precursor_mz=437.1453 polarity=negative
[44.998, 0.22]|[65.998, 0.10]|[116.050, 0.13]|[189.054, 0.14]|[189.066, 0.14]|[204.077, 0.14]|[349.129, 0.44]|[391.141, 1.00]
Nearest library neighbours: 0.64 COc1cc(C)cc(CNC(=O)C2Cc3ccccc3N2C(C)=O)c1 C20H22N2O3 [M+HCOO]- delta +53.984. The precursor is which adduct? [M+HCOO]-. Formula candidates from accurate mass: C21H23ClF2N2O (+1.0 ppm), C12H30FN4O3PS2 (-2.6 ppm), C21H25FO4S (+3.4 ppm), C21H20N4O4 (-3.5 ppm), C24H22ClFN2 (+3.9 ppm); 70 CHNOPSFCl formulas within 5 ppm. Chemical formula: C21H20N4O4. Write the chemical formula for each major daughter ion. 391.141 C21H19N4O4-, 349.129 C19H17N4O3-, 204.077 C10H10N3O2-, 189.054 C9H7N3O2-, 116.050 C8H6N-, 65.998 C3NO-. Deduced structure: COc1ccccc1NC(=O)Cc1noc(C2Cc3ccccc3N2C(C)=O)n1. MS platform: Orbitrap ID-X. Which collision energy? stepped or merged NCE 15/20/60.
